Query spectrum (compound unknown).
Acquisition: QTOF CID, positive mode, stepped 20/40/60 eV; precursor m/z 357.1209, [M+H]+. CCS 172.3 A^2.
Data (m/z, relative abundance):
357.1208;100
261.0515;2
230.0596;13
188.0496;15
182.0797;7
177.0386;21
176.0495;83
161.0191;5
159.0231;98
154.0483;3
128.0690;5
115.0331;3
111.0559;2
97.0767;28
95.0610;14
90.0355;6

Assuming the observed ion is [M+H]+, M is 357.1209 - 1.0073 = 356.1136 Da.
99 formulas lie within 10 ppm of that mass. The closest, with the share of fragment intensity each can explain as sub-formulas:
C18H12N8O +0.6 ppm, 99%
C10H13F5N8O +1.1 ppm, 99%
C12H19F3N4O3S +1.8 ppm, 100%
C10H16N10O3S +2.4 ppm, 100%
C9H21ClN8O3S -2.7 ppm, 99%
The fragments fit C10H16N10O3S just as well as C12H19F3N4O3S, but the true formula is C12H19F3N4O3S (+1.8 ppm, RDBE 4).
Product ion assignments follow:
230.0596 C8H12N3O3S+, loss of C4H8F3N
182.0797 C7H11F3NO+, loss of C5H9N3O2S
128.0690 C4H9F3N+, loss of C8H11N3O3S
97.0767 C5H9N2+, loss of C7H11F3N2O3S
Here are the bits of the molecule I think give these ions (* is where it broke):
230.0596 *C(=O)CCNS(=O)(=O)c1cn(C)c(C)n1
182.0797 *CCC(=O)N(C)CCC(F)(F)F
128.0690 *N(C)CCC(F)(F)F
97.0767 *c1cn(C)c(C)n1
This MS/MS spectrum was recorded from Cc1nc(S(=O)(=O)NCCC(=O)N(C)CCC(F)(F)F)cn1C, which has the formula C12H19F3N4O3S.
